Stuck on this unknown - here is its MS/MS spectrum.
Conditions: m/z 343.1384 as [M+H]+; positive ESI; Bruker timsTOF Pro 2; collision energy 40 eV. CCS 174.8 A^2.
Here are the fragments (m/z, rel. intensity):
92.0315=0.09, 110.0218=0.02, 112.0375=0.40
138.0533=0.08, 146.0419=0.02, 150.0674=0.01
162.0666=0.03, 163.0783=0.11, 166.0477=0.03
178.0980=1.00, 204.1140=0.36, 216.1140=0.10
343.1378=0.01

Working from [M+H]+: M = 343.1384 - 1.0073 = 342.1311 Da.
Within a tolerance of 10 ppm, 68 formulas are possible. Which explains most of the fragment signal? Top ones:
C8H17F3N10S +0.2 ppm, 100%
C15H17F3N4O2 +2.2 ppm, 100%
C13H14N10O2 +2.9 ppm, 100%
Both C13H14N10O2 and C15H17F3N4O2 rationalize the MS/MS pattern to the same extent, and the correct formula is C15H17F3N4O2 (+2.2 ppm, RDBE 8).
Explaining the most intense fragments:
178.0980 C9H12N3O+, loss of C6H6F3NO
138.0533 C5H7F3N+, loss of C10H11N3O2
112.0375 C3H5F3N+, loss of C12H13N3O2
92.0315 C3H4F2N+, loss of C12H14FN3O2
Assigned: 5,6-diethyl-3-oxo-2-[2-oxo-1-(2,2,2-trifluoroethyl)pyrrolidin-3-yl]-2,3-dihydropyridazine-4-carbonitrile / C15H17F3N4O2 / CCc1nn(C2CCN(CC(F)(F)F)C2=O)c(=O)c(C#N)c1CC
